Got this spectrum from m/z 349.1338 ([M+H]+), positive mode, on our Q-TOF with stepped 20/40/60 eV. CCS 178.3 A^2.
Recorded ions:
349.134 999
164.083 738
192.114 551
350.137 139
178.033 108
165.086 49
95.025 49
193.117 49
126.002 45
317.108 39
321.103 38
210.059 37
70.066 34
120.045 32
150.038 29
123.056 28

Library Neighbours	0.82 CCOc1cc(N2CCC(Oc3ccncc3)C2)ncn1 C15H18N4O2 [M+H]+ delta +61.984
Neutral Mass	348.1256
Candidate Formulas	C16H20N4O3S (+2.6 ppm), C13H19ClF2N6O (-3.4 ppm), C18H18F2N2O3 (-5.8 ppm); 87 CHNOPSFCl formulas within 10 ppm
Formula	C16H20N4O3S
Diagnostic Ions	70.066 = pyrrolinium (proline/pyrrolidine immonium)
Name	methyl 2-[1-(6-ethoxypyrimidin-4-yl)pyrrolidin-2-yl]-5-methyl-1,3-thiazole-4-carboxylate
Smiles	CCOc1cc(N2CCCC2c2nc(C(=O)OC)c(C)s2)ncn1
